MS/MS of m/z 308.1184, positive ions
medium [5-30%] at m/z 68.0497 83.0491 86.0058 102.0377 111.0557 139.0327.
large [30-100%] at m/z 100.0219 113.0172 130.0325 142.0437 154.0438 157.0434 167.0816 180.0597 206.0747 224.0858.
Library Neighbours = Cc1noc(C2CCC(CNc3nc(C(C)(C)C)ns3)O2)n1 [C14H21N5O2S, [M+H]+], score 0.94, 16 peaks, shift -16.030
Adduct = [M+H]+
Candidate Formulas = C14H23Cl2NO2 (+1.8 ppm), C13H17N5O2S (+2.7 ppm), C10H16ClF2N7 (-4.1 ppm), C9H17N5O7 (-5.5 ppm), C10H18F5N3S (-9.9 ppm); 41 CHNOPSFCl formulas within 10 ppm
Formula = C13H17N5O2S
Fragments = 224.0858 C10H14N3OS+; 206.0747 C10H12N3S+; 180.0597 C8H10N3S+; 167.0816 C8H11N2O2+; 154.0438 C6H8N3S+; 142.0437 C5H8N3S+; 113.0172 C4H5N2S+; 111.0557 C5H7N2O+
Smiles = Cc1noc(C2CCC(CNc3nc(C4CC4)ns3)O2)n1
Name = 3-cyclopropyl-N-{[(2R,5S)-5-(3-methyl-1,2,4-oxadiazol-5-yl)oxolan-2-yl]methyl}-1,2,4-thiadiazol-5-amine
Instrument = Bruker timsTOF Pro 2
Collision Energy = 40 eV
Ccs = 166.4
